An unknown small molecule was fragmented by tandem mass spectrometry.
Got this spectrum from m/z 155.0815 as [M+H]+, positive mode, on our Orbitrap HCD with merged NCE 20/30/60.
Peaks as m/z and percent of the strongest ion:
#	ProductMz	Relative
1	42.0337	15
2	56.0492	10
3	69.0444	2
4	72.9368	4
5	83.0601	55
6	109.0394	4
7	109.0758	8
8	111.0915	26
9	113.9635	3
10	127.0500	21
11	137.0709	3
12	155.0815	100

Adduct [M+H]+ -> M = 155.0815 - 1.0073 = 154.0742 Da
Within 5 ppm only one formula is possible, C7H10N2O2, with an error of 0.0 ppm and RDBE 4.
Candidate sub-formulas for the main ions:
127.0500 C5H7N2O2+, loss of ethylene (C2H4)
111.0915 C6H11N2+, loss of carbon dioxide (CO2)
109.0758 C6H9N2+, loss of formic acid (or H2O + CO) (CH2O2)
109.0394 C5H5N2O+, loss of C2H6O
83.0601 C4H7N2+, loss of C3H4O2
Annotated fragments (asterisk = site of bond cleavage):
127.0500 *n1ncc(C(=O)O)c1C
111.0915 *c1cnn(CC)c1C
109.0758 *c1cnn(CC)c1C
109.0394 *C(=O)c1cnn(*)c1C
Final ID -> CCn1ncc(C(=O)O)c1C | C7H10N2O2
